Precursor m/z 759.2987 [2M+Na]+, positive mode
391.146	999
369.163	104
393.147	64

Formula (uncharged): C21H24N2O2S. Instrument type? Bruker timsTOF Pro 2. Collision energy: 40 eV. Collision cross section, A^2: 268.9.
